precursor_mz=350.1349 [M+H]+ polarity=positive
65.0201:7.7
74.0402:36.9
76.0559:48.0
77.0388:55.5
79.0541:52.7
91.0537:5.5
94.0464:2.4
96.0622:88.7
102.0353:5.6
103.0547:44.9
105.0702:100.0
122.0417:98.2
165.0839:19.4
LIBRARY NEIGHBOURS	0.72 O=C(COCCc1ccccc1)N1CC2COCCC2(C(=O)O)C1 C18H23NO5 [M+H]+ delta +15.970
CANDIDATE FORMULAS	C14H21F2N3O3S (+1.3 ppm), C12H23F3NO5P (+2.9 ppm), C14H16FN7O3 (-6.4 ppm); 74 CHNOPSFCl formulas within 10 ppm
FORMULA	C14H21F2N3O3S
PRECURSOR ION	C14H22F2N3O3S+
FRAGMENTS	122.0417 C4H6F2NO+, 105.0702 C8H9+, 96.0622 C3H8F2N+, 77.0388 C6H5+, 76.0559 C3H7FN+
DIAGNOSTIC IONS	77.0388 = phenyl
NAME	3-(2,2-difluoroethyl)-1-[2-(2,5-dimethylbenzenesulfonamido)ethyl]-3-methylurea
SMILES	Cc1ccc(C)c(S(=O)(=O)NCCNC(=O)N(C)CC(F)F)c1
INSTRUMENT	Bruker timsTOF Pro 2
COLLISION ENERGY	60 eV
CCS	177.5
